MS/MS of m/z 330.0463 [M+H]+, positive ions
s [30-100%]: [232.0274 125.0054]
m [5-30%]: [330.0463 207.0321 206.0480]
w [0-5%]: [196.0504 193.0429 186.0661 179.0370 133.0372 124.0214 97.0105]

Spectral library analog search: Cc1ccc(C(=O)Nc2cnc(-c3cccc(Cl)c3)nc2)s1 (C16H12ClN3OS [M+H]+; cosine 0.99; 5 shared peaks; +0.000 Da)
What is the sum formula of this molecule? C16H12ClN3OS
What's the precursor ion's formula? C16H13ClN3OS+
Rings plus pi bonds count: 12
Best-matching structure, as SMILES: n1cc(NC(=O)c2sccc2C)cnc1-c1ccc(Cl)cc1
MS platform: Orbitrap ID-X
CE: NCE 45%
